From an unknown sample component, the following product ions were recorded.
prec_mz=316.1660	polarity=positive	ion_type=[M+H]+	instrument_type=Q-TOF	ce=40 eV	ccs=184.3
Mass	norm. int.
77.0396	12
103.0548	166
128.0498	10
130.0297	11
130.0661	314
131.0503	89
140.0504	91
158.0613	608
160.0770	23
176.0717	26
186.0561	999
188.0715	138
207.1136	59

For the [M+H]+ case the neutral comes to 316.1660 - 1.0073 = 315.1587 Da.
Within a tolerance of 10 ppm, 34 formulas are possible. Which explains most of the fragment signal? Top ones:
C9H23ClFN7O2 +0.5 ppm, 66%
C10H21N9OS -0.8 ppm, 66%
C8H23FN7O3P +1.0 ppm, 92%
C17H21N3O3 +1.4 ppm, 100%
C10H18FN9O2 +6.3 ppm, 72%
Chosen: C17H21N3O3. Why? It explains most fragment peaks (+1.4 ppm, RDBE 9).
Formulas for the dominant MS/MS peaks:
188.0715 C11H10NO2+, loss of C6H12N2O
186.0561 C11H8NO2+, loss of C6H14N2O
158.0613 C10H8NO+, loss of C7H14N2O2
140.0504 C10H6N+, loss of C7H16N2O3
130.0661 C9H8N+, loss of C8H14N2O3
Candidate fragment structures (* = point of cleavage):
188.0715 *C(=O)c1ccc(-c2ccco2)nc1C
186.0561 *C(=O)c1ccc(-c2ccco2)nc1C
158.0613 *c1ccc(-c2ccco2)nc1C
Final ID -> Cc1nc(-c2ccco2)ccc1C(=O)N1CCN(CCO)CC1 | C17H21N3O3
